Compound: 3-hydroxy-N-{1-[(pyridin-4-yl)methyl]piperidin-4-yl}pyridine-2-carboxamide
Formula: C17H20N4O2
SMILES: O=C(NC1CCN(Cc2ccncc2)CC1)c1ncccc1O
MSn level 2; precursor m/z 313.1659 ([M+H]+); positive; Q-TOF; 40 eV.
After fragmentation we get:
175.1235:999[C11H15N2+] 92.0503:339[C6H6N+] 147.0998:170 121.0769:161[C7H9N2+] 80.0504:137[C5H6N+] 191.0824:118[C10H11N2O2+] 122.0244:50[C6H4NO2+] 106.0658:45[C7H8N+] 119.0609:45[C7H7N2+] 96.0815:45[C6H10N+] 94.0295:36[C5H4NO+] 94.0657:31[C6H8N+] 121.0402:30[C6H5N2O+] 107.0609:29[C6H7N2+] 146.0968:28[C10H12N+] 192.1501:28[C11H18N3+]
CCS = 173.8
